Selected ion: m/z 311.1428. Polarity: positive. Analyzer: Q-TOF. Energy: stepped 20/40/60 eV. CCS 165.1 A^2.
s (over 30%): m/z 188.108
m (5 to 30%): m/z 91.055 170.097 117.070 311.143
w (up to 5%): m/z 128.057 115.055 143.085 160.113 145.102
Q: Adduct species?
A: [M+H]+
Q: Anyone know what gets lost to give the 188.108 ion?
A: C3H9NO2S
Q: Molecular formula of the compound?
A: C15H22N2O3S
Q: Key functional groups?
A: urea; benzene ring; pyrrolidine
Q: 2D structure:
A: C(CNC(=O)N1CCCC1Cc1ccccc1)S(C)(=O)=O
Q: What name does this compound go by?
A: 2-benzyl-N-(2-methanesulfonylethyl)pyrrolidine-1-carboxamide
